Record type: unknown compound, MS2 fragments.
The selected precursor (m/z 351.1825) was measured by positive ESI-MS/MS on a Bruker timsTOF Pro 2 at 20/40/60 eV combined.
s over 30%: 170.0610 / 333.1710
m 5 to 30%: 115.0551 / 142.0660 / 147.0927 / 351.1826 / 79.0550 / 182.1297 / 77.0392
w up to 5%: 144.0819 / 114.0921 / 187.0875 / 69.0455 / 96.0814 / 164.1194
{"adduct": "[M+H]+", "diagnostic_ions": "77.0392 = phenyl", "formula": "C20H22N4O2", "rdbe": "12", "groups": "amide, alcohol, benzene ring, pyrazole", "smiles": "O=C(NC1CC(Cn2cccn2)CC1O)c1c[nH]cc1-c1ccccc1", "name": "rac-N-[(1R,2R)-2-hydroxy-4-[(1H-pyrazol-1-yl)methyl]cyclopentyl]-4-phenyl-1H-pyrrole-3-carboxamide"}
